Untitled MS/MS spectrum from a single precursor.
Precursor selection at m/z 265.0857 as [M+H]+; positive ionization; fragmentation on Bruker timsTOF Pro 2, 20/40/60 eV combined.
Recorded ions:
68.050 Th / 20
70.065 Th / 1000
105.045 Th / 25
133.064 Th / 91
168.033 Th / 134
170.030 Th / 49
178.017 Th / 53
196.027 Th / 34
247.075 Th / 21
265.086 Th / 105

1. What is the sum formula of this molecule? C12H13ClN4O
2. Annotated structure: O=C(Nc1n[nH]c2c(Cl)cccc12)C1CCCN1
